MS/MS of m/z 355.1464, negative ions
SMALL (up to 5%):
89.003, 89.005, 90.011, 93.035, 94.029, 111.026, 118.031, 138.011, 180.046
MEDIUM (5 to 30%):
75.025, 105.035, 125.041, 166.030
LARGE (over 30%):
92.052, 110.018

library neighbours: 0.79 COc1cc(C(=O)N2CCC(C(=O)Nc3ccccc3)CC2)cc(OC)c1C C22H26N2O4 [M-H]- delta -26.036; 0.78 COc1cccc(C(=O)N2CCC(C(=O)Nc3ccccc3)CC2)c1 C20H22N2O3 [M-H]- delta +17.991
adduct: [M-H]-
neutral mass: 356.1536
formula: C20H21FN2O3
fragments: 125.041 C7H6FO-, 111.026 C6H4FO-, 110.018 C6H3FO-
groups: amide; methoxy; benzene ring; piperidine; aryl fluoride
name: 1-(3-fluoro-4-methoxybenzoyl)-N-phenylpiperidine-3-carboxamide
smiles: COc1ccc(C(=O)N2CCCC(C(=O)Nc3ccccc3)C2)cc1F
instrument: Bruker timsTOF Pro 2
collision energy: 60 eV
ccs: 194.2
